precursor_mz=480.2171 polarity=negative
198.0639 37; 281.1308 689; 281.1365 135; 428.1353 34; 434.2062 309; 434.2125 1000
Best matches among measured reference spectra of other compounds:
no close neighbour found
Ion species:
[M+HCOO]-
Formula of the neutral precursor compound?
C22H33N3O4S
Groups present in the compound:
amide, lactam, sulfonamide, benzene ring, piperazine
Deduced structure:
CCC(C)c1ccc(S(=O)(=O)N2CCN(C(=O)CCC3(C)CCC(=O)N3)CC2)cc1
Which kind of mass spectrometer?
Bruker timsTOF Pro 2
Energy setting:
20/40/60 eV combined
CCS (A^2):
209.0
